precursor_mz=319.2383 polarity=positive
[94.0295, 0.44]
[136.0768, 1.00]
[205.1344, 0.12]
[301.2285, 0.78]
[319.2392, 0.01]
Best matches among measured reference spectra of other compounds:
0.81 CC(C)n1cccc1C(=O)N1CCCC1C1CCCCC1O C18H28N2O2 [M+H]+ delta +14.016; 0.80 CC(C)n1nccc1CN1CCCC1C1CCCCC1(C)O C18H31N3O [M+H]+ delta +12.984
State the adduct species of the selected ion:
[M+H]+
What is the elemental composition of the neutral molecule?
C19H30N2O2
Elemental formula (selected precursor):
C19H31N2O2+
List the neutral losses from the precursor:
H2O (water) to 301.2285
What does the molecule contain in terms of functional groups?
amide; alcohol; pyrrolidine
Connectivity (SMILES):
CC(C)n1cccc1C(=O)N1CCCC1C1CCCCC1(C)O
MS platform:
Bruker timsTOF Pro 2
Collision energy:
20/40/60 eV combined
Collision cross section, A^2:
179.0
